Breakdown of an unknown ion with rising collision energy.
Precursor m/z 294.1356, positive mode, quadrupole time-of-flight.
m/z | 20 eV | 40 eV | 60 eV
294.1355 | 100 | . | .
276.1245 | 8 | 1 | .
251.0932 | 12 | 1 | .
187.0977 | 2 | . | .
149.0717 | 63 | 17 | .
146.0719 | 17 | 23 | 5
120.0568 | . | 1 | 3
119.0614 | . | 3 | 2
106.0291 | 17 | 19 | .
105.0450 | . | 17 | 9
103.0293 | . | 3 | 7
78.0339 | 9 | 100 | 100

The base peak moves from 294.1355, C16H16N5O+, at the lowest energy to 78.0339, C5H4N+, at the highest.
Adduct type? [M+H]+. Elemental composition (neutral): C16H15N5O. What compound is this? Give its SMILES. N#Cc1ccnc(N2CCN(C(=O)c3ccccn3)CC2)c1. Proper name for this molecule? 2-[4-(pyridine-2-carbonyl)piperazin-1-yl]pyridine-4-carbonitrile.
